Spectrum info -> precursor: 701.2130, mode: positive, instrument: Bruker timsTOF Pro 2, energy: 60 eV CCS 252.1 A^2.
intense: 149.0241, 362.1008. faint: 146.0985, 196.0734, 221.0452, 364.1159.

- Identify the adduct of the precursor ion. [2M+Na]+
- Give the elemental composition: C19H17NO5
- Write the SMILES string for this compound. CC(OC(=O)c1ccc2c(c1)OCO2)C(=O)N1CCc2ccccc21
- Exam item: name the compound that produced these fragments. 1-(2,3-dihydro-1H-indol-1-yl)-1-oxopropan-2-yl 1,3-dioxaindane-5-carboxylate
